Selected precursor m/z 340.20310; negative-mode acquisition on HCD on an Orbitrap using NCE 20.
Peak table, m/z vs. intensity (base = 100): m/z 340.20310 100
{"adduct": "[M-H]-", "candidate_formulas": "C20H27N3O2 (+0.1 ppm), C13H27N9S (-1.9 ppm), C17H31ClF3N (+1.9 ppm), C15H28ClN7 (+2.7 ppm), C18H32NO3P (-4.7 ppm); 14 CHNOPSFCl formulas within 5 ppm", "formula": "C20H27N3O2", "precursor_ion": "C20H26N3O2-"}
